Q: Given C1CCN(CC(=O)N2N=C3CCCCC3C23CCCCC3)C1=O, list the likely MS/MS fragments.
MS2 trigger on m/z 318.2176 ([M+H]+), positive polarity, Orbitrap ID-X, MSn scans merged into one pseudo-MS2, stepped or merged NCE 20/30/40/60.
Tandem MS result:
(193.170) 100 / (98.060) 87 / (126.055) 50 / (318.218) 47 / (70.065) 34 / (98.096) 21 / (69.033) 20 / (176.143) 14 / (81.070) 8 / (134.096) 8 / (79.054) 7 / (96.081) 6
